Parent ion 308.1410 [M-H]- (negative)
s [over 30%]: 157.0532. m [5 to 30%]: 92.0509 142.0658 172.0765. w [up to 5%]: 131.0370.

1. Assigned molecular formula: C18H19N3O2
2. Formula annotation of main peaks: 172.0765 C11H10NO-, 157.0532 C10H7NO-, 142.0658 C10H8N-
3. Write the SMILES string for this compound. Cc1ccc(C(=O)NC(C)c2ccc3c(c2)CC(=O)N3C)cn1
4. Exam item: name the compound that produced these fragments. 6-methyl-N-[1-(1-methyl-2-oxo-2,3-dihydro-1H-indol-5-yl)ethyl]pyridine-3-carboxamide
5. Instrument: Bruker timsTOF Pro 2
6. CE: 60 eV
7. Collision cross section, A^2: 186.3
